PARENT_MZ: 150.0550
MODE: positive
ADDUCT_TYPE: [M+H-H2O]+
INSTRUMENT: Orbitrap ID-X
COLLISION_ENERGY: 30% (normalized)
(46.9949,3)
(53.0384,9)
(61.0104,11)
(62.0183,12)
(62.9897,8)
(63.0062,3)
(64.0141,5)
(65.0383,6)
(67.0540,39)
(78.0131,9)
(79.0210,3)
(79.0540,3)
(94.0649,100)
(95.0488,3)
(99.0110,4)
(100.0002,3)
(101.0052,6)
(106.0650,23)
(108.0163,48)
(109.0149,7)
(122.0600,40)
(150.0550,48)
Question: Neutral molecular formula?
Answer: C8H9NO3
Question: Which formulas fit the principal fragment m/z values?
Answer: 122.0600 C7H8NO+, 106.0650 C7H8N+, 94.0649 C6H8N+
Question: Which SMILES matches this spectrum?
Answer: Cc1ncc(CO)c(C=O)c1O
Question: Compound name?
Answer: pyridoxal
Question: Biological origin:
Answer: Homo sapiens
